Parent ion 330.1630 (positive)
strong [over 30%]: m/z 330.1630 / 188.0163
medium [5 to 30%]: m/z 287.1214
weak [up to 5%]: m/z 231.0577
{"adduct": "[M+H]+", "neutral_mass": "329.1562", "candidate_formulas": "C8H21F2N9OS (-0.2 ppm), C16H25FNO3P (+0.3 ppm), C18H23N3OS (-1.4 ppm), C13H26F2NO4P (-3.1 ppm), C10H22ClF2N7O (+4.5 ppm); 18 CHNOPSFCl formulas within 5 ppm", "formula": "C18H23N3OS", "fragments": "287.1214 C16H19N2OS+, 188.0163 C10H6NOS+", "name": "1-(2-METHYLPROPYL)-4-[6-(THIOPHEN-2-YL)PYRIDINE-3-CARBONYL]PIPERAZINE", "smiles": "CC(C)CN1CCN(C(=O)c2ccc(-c3cccs3)nc2)CC1", "instrument": "Orbitrap ID-X", "collision_energy": "NCE 20"}
